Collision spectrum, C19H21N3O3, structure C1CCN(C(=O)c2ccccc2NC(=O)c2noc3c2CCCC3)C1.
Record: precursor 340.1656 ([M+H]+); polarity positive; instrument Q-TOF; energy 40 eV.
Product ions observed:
strong: 269.093 72.081 146.024 148.040. medium: 223.087 197.072 120.045 213.103.
Ion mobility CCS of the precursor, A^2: 183.3
